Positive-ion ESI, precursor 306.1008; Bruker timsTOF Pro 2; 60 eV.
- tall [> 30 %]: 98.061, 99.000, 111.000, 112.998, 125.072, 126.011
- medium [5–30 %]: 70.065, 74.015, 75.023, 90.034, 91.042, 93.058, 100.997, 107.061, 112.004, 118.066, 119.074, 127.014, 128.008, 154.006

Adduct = [M+H]+
Neutral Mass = 305.0931
Precursor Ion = C15H17ClN3O2+
Fragments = 126.011 C6H5ClN+; 125.072 C6H9N2O+; 111.000 C6H4Cl+
Formula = C15H16ClN3O2
Rdbe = 9
Groups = amide, benzene ring, pyrimidine, aryl chloride
Smiles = Cc1ncn(CCC(=O)Nc2cccc(Cl)c2)c(=O)c1C
